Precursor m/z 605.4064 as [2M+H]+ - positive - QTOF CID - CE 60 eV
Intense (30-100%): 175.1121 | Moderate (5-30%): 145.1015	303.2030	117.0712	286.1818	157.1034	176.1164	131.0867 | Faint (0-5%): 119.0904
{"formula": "C18H26N2O2", "groups": "amide; primary amine; benzene ring; piperidine", "name": "1-[4-(4-methylphenyl)oxane-4-carbonyl]piperidin-3-amine", "smiles": "Cc1ccc(C2(C(=O)N3CCCC(N)C3)CCOCC2)cc1"}
